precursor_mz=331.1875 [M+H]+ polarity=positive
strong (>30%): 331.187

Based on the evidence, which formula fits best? C16H22N6O2
Annotated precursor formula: C16H23N6O2+
Which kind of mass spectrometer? Orbitrap ID-X
CE: NCE 20%
